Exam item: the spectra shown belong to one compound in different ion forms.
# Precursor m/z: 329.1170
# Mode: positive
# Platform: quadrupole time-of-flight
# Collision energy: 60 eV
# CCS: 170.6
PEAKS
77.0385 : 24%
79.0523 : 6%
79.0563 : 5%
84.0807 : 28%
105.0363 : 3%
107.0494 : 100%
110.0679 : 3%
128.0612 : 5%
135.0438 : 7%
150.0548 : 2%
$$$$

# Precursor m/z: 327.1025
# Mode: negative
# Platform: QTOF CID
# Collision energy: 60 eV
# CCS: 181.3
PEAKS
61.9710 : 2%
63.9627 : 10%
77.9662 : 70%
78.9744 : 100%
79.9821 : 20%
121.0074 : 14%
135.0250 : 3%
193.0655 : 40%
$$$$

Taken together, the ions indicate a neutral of 328.1097 from 329.1170 as [M+H]+, 328.1098 from 327.1025 as [M-H]-.
Question: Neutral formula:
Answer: C14H20N2O5S
Question: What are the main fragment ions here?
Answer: from the [M-H]- precursor, 193.0655 C6H13N2O3S-; 121.0074 C2H5N2O2S-; 79.9821 H2NO2S-; 78.9744 HNO2S-; 77.9662 NO2S-
Question: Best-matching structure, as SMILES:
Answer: CC1(C)CN(S(=O)(=O)NCc2ccc(C(=O)O)cc2)CCO1
